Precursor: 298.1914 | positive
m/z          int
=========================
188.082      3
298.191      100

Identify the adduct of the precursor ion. [M+NH4]+
So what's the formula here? C18H20N2O
Annotated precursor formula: C18H24N3O+
Give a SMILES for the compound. NC(C(=O)N1CCCc2ccccc2C1)c1ccccc1
MS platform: Orbitrap ID-X
CE: 20% (normalized)
